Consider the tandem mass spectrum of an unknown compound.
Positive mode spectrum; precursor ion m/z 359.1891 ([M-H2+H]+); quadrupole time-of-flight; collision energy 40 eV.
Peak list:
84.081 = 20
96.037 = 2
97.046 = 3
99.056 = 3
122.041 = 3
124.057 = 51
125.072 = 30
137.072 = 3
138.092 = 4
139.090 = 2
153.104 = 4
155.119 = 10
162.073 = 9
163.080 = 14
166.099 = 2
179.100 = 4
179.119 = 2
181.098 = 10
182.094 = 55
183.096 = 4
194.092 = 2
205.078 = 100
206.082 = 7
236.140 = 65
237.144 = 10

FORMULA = C19H25FN4O2
SMILES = C1CCC1N1CCC(NC(=O)NC2CCN(c3ccc(F)cc3)C2)C1=O
